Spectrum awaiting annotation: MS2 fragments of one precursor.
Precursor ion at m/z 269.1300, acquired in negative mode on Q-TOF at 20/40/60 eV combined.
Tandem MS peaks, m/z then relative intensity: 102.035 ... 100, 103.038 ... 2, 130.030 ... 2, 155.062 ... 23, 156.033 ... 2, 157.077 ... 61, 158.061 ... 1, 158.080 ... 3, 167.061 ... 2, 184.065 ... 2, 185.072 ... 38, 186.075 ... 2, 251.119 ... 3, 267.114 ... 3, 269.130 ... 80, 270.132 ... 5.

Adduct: [M-H]-. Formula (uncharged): C16H18N2O2. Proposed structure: C(=O)(NC1(c2cccc(C#N)c2)CC1)C(O)C1CCC1. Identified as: N-[1-(3-cyanophenyl)cyclopropyl]-2-cyclobutyl-2-hydroxyacetamide.
